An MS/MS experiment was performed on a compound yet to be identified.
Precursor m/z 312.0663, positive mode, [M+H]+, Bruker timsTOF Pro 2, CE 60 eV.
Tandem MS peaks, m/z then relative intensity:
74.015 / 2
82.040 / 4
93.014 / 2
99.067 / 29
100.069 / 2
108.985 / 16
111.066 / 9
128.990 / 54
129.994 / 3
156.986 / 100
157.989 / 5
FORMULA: C12H11ClFN5O2
SMILES: Cc1nc(NC(=O)CNC(=O)c2c(F)cccc2Cl)n[nH]1
